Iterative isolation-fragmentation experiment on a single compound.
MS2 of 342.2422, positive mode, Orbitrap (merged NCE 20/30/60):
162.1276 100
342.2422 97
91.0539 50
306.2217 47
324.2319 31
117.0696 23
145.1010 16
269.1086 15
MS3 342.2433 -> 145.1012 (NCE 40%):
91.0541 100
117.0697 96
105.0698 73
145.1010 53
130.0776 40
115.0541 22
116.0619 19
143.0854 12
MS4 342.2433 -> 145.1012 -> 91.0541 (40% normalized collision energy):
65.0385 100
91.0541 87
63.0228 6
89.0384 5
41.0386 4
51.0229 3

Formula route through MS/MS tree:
C22H32NO2+ -(C11H19NO2)-> C11H13+ -(C4H6)-> C7H7+
Which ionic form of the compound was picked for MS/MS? [M+H]+
Composition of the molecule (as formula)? C22H31NO2
Proposed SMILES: CCCC(NC(CCC)C(O)c1ccccc1)C(O)c1ccccc1
